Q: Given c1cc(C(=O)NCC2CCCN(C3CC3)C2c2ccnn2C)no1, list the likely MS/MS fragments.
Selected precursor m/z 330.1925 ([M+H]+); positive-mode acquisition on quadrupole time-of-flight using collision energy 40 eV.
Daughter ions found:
[95.061, 35]
[96.008, 21]
[109.077, 13]
[123.105, 13]
[133.076, 32]
[135.092, 27]
[136.112, 34]
[147.092, 26]
[149.107, 46]
[161.108, 100]
[204.113, 49]
[273.135, 30]
Collision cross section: 177.9
